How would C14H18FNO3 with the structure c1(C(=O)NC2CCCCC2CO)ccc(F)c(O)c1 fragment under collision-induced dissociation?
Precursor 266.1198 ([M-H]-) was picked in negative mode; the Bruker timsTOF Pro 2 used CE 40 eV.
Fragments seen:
- 91.0188=54 C6H3O-
- 111.0263=100 C6H4FO-
- 154.0314=14 C7H5FNO2-
- 266.1185=36 C14H17FNO3-
